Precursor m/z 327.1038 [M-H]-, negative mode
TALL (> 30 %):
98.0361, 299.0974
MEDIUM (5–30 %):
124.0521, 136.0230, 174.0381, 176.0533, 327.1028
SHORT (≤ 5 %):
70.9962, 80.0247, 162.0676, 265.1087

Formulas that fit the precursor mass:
C15H16N6OS (+1.4 ppm), C12H23ClFN2O3P (-2.5 ppm), C12H14F2N6O3 (+4.7 ppm), C8H18F5N4O2P (+7.1 ppm); 65 CHNOPSFCl formulas within 10 ppm
Molecular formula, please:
C15H16N6OS
Proposed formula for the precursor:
C15H15N6OS-
Key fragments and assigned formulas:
176.0533 C10H10NS-; 174.0381 C10H8NS-
Propose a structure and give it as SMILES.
c1(-c2nc(C)c(C(C)NC(=O)Cn3cnnn3)s2)ccccc1
MS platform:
Bruker timsTOF Pro 2
CE:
20 eV
CCS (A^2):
182.8
